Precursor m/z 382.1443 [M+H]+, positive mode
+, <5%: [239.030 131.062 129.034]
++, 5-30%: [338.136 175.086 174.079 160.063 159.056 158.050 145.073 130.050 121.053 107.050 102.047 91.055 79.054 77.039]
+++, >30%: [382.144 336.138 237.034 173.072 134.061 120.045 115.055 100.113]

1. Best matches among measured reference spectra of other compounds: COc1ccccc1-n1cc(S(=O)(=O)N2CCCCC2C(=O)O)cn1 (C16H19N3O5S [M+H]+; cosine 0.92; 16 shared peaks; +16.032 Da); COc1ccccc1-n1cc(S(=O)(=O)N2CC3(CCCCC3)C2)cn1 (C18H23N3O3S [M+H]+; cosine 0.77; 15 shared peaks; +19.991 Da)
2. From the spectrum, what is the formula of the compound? C17H23N3O5S
3. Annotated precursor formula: C17H24N3O5S+
4. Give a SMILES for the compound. CCC(C)CC(NS(=O)(=O)c1cnn(-c2ccccc2OC)c1)C(=O)O
5. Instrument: Bruker timsTOF Pro 2
6. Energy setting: stepped 20/40/60 eV
7. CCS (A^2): 194.5
